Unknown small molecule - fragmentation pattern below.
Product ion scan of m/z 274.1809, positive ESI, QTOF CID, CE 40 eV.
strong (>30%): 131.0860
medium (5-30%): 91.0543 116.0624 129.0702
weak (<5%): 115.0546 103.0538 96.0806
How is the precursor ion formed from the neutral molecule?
[M+H]+
What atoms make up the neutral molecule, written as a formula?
C17H23NO2
Structural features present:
carboxylic acid; tertiary amine; benzene ring; piperidine
Which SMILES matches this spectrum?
CC1(C(=O)O)CCN(Cc2ccc3c(c2)CCC3)CC1
